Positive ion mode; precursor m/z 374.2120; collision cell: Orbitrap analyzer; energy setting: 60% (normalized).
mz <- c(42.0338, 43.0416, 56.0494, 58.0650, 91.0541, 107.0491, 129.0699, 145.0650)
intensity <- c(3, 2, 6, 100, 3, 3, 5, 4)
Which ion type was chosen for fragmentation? [M+H]+
Neutral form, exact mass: 373.2042
Formula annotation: C25H27NO2
Based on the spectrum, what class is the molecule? Stilbenes
Can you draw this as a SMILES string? CCC(=C(c1ccc(O)cc1)c1ccc(OCCNC)cc1)c1ccccc1
Name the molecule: Endoxifen
